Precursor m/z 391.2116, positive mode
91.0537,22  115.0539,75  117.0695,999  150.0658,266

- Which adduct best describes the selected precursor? [M+H]+
- Molecular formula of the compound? C23H26N4O2
- Double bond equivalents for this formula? 13
- Can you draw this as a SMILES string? O=C(N1CCC(COc2ccc3nc(C)cn3n2)CC1)C1(c2ccccc2)CC1
- Instrument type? Orbitrap ID-X
- Energy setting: NCE 60%
